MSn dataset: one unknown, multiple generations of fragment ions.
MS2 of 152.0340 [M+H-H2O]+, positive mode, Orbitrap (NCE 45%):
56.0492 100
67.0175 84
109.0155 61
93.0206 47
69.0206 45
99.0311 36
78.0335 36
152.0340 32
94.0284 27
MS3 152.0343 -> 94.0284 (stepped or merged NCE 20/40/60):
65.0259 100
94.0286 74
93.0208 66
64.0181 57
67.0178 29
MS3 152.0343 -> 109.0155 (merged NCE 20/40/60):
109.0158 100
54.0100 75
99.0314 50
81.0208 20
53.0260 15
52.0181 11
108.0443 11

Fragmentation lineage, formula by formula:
C7H6NO3+ -(C2H2O2)-> C5H4NO+
C7H6NO3+ -(C2H3O)-> C5H3NO2+
formula: C7H7NO4
smiles: COc1cc[nH]c(=O)c1C(=O)O
